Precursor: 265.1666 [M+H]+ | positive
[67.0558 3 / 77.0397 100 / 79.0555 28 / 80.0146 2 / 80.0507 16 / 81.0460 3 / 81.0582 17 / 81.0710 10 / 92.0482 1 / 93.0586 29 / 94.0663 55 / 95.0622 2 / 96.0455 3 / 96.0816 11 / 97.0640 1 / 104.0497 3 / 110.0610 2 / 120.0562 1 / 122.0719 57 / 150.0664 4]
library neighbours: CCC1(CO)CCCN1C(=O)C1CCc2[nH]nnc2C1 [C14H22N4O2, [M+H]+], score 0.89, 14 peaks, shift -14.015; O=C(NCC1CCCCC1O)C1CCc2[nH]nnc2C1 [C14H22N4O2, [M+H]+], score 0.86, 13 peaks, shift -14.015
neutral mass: 264.1586
formula: C13H20N4O2
fragments: 122.0719 C6H8N3+, 96.0816 C6H10N+, 94.0663 C6H8N+, 93.0586 C6H7N+, 81.0710 C6H9+, 81.0582 C5H7N+, 80.0507 C5H6N+, 79.0555 C6H7+
smiles: N(CC1(C)CCOC1)C(=O)C1CCc2[nH]nnc2C1
name: N-[(3-methyloxolan-3-yl)methyl]-4,5,6,7-tetrahydro-1H-1,2,3-benzotriazole-5-carboxamide
instrument: Bruker timsTOF Pro 2
collision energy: 60 eV
ccs: 161.3
